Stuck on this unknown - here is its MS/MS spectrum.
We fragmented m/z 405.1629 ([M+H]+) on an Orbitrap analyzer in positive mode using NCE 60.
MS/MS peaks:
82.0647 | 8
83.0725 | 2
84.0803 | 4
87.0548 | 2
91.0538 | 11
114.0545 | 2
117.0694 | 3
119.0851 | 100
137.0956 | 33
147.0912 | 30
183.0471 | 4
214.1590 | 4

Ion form [M+H]+; neutral M computed as 405.1629 - 1.0073 = 404.1556.
For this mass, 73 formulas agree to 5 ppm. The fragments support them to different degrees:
C21H22F2N2O4 +2.1 ppm, 100%
C13H21FN8O6 -2.9 ppm, 100%
C21H25FN2O3S -3.4 ppm, 100%
Fragment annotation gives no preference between C21H25FN2O3S and C21H22F2N2O4; C21H25FN2O3S is the formula (-3.4 ppm, RDBE 10).
Working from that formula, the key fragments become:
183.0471 C9H11O2S+, loss of C12H15FN2O
119.0851 C9H11+, loss of C12H15FN2O3S
117.0694 C9H9+, loss of C12H17FN2O3S
84.0803 C5H10N+, loss of C16H16FNO3S; tetrahydropyridinium (piperidine type)
82.0647 C5H8N+, loss of C16H18FNO3S
Structure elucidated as Cc1cc(C)c(S(=O)(=O)N2CCCC(C(=O)Nc3ccccc3F)C2)c(C)c1; its formula is C21H25FN2O3S.
